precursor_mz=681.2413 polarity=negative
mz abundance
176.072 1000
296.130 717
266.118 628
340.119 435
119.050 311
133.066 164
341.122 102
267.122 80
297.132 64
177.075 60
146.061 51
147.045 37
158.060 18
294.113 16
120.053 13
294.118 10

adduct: [2M-H]-
formula: C19H19NO5
smiles: COc1ccc(CNC(=O)C2COc3ccccc3C2)cc1C(=O)O
instrument: Bruker timsTOF Pro 2
collision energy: 40 eV
ccs: 253.8
